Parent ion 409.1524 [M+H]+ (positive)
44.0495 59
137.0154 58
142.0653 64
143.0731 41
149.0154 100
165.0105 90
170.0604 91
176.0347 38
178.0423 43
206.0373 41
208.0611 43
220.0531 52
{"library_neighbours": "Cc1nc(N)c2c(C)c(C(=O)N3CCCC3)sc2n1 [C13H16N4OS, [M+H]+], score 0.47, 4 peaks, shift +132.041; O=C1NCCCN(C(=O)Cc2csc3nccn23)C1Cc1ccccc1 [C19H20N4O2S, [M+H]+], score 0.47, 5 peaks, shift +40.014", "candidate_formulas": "C20H25ClN2O5 (-0.2 ppm), C19H31ClFO2PS (-0.9 ppm), C16H26F2N4O2S2 (-3.4 ppm), C12H23F3N4O8 (-4.1 ppm); 85 CHNOPSFCl formulas within 5 ppm", "formula": "C20H25ClN2O5", "name": "Levamlodipine", "smiles": "C1(C)=C(C(=O)OC)C(c2ccccc2Cl)C(C(=O)OCC)=C(COCCN)N1", "instrument": "Orbitrap ID-X", "collision_energy": "NCE 60"}
